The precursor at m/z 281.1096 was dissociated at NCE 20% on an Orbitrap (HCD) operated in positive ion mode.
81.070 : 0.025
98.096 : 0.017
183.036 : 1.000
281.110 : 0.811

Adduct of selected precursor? [M+H]+. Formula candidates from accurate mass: C14H14F2N2O2 (0.0 ppm), C6H16ClF3N6O (-1.1 ppm), C16H18ClFO (-2.5 ppm), C11H15F3N2O3 (-4.1 ppm); 18 CHNOPSFCl formulas within 5 ppm. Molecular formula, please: C14H14F2N2O2. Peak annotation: 183.036 C8H5F2N2O+.
